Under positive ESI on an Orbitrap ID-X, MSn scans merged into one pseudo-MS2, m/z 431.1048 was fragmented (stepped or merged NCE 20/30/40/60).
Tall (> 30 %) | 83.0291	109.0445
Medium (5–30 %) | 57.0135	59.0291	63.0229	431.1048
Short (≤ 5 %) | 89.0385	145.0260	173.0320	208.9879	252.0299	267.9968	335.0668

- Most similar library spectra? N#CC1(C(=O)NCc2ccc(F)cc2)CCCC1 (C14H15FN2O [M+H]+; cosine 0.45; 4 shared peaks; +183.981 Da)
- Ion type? [M+H]+
- Predicted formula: C19H18F4N2O3S
- Which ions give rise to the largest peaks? 109.0445 C7H6F+; 63.0229 C5H3+
- Any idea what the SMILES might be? O=C1CC(CNS(=O)(=O)c2cccc(C(F)(F)F)c2)CN1Cc1ccc(F)cc1
